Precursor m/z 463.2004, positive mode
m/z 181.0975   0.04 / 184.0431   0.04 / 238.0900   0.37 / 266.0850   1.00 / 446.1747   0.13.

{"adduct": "[M+NH4]+", "candidate_formulas": "C22H27N3O5S (-1.3 ppm), C15H29F6N3OS2 (+2.1 ppm), C19H25F6NO4 (-4.9 ppm); 98 CHNOPSFCl formulas within 5 ppm", "formula": "C22H27N3O5S", "fragments": "446.1747 C22H28N3O5S+; 266.0850 C13H16NO3S+; 238.0900 C12H16NO2S+; 184.0431 C8H10NO2S+; 181.0975 C9H13N2O2+", "smiles": "CCOC(=O)Nc1ccc(NC(=O)C2CCN(S(=O)(=O)c3ccc(C)cc3)CC2)cc1", "instrument": "Orbitrap ID-X", "collision_energy": "20% (normalized)"}
